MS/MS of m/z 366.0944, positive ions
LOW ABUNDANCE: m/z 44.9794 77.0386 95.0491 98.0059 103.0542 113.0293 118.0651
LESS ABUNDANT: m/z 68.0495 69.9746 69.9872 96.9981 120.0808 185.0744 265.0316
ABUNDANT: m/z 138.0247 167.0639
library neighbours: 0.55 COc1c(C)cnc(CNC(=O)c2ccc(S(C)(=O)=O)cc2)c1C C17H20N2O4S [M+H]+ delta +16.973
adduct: [M+H]+
formula: C16H19N3O3S2
precursor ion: C16H20N3O3S2+
fragments: 185.0744 C8H13N2OS+, 167.0639 C8H11N2S+, 138.0247 C6H6N2S+, 120.0808 C8H10N+, 96.9981 C4H3NS+
diagnostic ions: 77.0386 = phenyl
groups: amide, aniline nitrogen, sulfonamide, benzene ring, thiazole
smiles: CCCc1nc(C)c(C(=O)NS(=O)(=O)N2CCc3ccccc32)s1
instrument: Orbitrap ID-X, MSn scans merged into one pseudo-MS2
collision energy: merged NCE 20/30/40/60
